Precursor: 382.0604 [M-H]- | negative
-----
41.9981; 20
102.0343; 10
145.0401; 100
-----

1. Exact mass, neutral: 383.0673
2. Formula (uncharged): C19H14ClN3O4
3. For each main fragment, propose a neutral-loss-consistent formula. 145.0401 C8H5N2O-; 102.0343 C7H4N-; 41.9981 CNO-
4. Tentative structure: O=C(OC1CCN(c2ccccc2Cl)C1=O)c1n[nH]c(=O)c2ccccc12
5. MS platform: Orbitrap ID-X
6. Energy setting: NCE 60%
